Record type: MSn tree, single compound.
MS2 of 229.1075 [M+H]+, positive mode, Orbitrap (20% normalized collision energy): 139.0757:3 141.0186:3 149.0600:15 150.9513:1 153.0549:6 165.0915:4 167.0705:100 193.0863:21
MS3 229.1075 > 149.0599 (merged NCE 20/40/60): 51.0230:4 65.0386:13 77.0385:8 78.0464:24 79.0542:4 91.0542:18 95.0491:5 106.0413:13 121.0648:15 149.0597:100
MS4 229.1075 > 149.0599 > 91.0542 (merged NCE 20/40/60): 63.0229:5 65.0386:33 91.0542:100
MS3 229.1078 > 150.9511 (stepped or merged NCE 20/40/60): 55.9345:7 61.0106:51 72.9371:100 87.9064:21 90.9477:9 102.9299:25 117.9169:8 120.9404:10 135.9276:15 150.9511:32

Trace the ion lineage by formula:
C11H17O5+ -(C2H8O3)-> C9H9O2+ -(C2H2O2)-> C7H7+
1. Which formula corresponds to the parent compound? C11H16O5
2. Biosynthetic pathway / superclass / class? Polyketides > Cyclic polyketides
3. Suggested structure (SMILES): COc1cc(=O)oc(C(C)C(C)O)c1CO
4. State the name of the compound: (7S,8R)-(-)-Chlamydospordiol
5. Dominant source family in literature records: Nectriaceae
